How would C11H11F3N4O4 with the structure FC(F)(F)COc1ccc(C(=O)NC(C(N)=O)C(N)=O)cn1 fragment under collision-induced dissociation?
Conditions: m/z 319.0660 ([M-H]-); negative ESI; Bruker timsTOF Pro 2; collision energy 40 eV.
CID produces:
m/z | 68.994 | 93.021 | 99.019 | 100.076 | 150.045 | 175.027 | 176.031 | 259.034
height | 86 | 168 | 999 | 30 | 132 | 62 | 210 | 92
ion | CF3- | - | C3H3N2O2- | - | - | - | - | C10H6F3N2O3-
CCS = 180.2
